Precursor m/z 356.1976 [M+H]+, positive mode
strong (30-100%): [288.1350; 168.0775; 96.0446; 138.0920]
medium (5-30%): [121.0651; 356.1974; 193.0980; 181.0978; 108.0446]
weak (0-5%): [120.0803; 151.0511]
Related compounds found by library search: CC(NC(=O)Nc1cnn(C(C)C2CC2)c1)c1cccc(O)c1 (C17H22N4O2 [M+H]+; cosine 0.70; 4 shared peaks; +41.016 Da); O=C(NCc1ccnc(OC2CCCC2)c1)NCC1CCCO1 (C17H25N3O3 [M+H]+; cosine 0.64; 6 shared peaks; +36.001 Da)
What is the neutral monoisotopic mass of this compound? 355.1896
Empirical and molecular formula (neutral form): C20H25N3O3
Resolved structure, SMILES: O=C(NCc1ccc(OC2CCCC2)nc1)NC(CO)c1ccccc1
Instrument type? Bruker timsTOF Pro 2
Collision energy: 20 eV
Collision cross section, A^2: 193.4
